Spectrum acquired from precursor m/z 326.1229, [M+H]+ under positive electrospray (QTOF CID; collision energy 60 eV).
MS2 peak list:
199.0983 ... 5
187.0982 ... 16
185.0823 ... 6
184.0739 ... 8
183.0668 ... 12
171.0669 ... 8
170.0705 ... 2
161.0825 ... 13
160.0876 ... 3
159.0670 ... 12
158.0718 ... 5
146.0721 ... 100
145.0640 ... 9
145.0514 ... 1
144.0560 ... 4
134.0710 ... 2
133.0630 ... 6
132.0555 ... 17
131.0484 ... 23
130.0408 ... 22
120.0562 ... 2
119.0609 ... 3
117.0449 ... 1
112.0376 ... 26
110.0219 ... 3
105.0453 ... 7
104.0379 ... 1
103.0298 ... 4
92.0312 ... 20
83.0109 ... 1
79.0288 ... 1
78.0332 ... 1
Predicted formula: C14H14F3N5O. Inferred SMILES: CN(c1ccc2nccnc2n1)C1CCN(CC(F)(F)F)C1=O. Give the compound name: 3-[methyl({pyrido[2,3-b]pyrazin-6-yl})amino]-1-(2,2,2-trifluoroethyl)pyrrolidin-2-one.
